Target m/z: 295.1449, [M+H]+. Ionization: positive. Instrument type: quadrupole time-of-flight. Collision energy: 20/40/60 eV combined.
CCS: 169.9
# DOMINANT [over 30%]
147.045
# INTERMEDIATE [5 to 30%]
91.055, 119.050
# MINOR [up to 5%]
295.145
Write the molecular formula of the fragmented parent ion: C18H19N2O2+. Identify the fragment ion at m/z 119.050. C8H7O+. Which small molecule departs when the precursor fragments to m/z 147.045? C9H12N2. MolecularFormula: C18H18N2O2. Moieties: amide, benzene ring, pyridine. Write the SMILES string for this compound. c1cc2c(cc1C(=O)N(Cc1ccccn1)C1CC1)CCO2. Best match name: N-cyclopropyl-N-[(pyridin-2-yl)methyl]-2,3-dihydro-1-benzofuran-5-carboxamide.
